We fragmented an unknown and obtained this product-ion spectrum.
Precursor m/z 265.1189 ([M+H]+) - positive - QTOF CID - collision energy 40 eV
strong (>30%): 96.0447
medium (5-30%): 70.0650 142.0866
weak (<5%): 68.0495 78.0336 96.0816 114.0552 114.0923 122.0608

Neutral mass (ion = [M+H]+): 265.1189 - 1.0073 = 264.1116 Da.
Accurate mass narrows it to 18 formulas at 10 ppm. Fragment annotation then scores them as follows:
C10H17FN2O5 -2.0 ppm, 96%
C13H16N2O4 +2.3 ppm, 100%
C7H17N6O3P +6.2 ppm, 100%
C11H13FN6O -7.1 ppm, 100%
Equal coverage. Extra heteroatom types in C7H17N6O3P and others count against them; C13H16N2O4 stands (+2.3 ppm, RDBE 7).
Annotated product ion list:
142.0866 C7H12NO2+, loss of C6H5NO2
122.0608 C7H8NO+, loss of C6H9NO3
96.0816 C6H10N+, loss of C7H7NO4
96.0447 C5H6NO+, loss of C8H11NO3
70.0650 C4H8N+, loss of C9H9NO4; pyrrolinium (proline/pyrrolidine immonium)
Substructures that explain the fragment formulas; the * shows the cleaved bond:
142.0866 *OC(C)C(=O)N1CCCC1*
122.0608 *C(C)Oc1cccnc1
96.0447 *Oc1cccnc1
70.0650 *C1CCCN1*
Thus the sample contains (2R)-1-[2-(pyridin-3-yloxy)propanoyl]pyrrolidine-2-carboxylic acid (C13H16N2O4), drawn as CC(Oc1cccnc1)C(=O)N1CCCC1C(=O)O.
Stereo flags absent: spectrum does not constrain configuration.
